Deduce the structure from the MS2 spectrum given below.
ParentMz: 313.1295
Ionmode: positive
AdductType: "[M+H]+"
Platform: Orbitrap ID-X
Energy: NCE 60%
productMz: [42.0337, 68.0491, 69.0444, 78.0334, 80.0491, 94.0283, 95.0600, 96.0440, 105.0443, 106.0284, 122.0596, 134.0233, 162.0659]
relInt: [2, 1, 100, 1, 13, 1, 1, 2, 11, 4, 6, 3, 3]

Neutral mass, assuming [M+H]+: 313.1295 - 1.0073 = 312.1222 Da.
How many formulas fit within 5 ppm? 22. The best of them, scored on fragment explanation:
C16H16N4O3 -0.1 ppm, 100%
C11H17ClN8O +2.7 ppm, 100%
C10H17N8O2P +3.3 ppm, 100%
C13H17FN4O4 -3.7 ppm, 100%
Parsimony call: C16H16N4O3 (-0.1 ppm, RDBE 11) beats C11H17ClN8O, which covers the fragments equally but needs more heteroatom kinds.
Working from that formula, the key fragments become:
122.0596 C7H8NO+, loss of C9H9N3O2
106.0284 C6H4NO+, loss of C10H13N3O2
105.0443 C6H5N2+, loss of C10H12N2O3
80.0491 C5H6N+, loss of C11H11N3O3
69.0444 C3H5N2+, loss of C13H12N2O3
This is N-(4-methoxyphenyl)-1-[(5-methyl-1,2,4-oxadiazol-3-yl)methyl]-1H-pyrrole-2-carboxamide (C16H16N4O3): COc1ccc(NC(=O)c2cccn2Cc2noc(C)n2)cc1
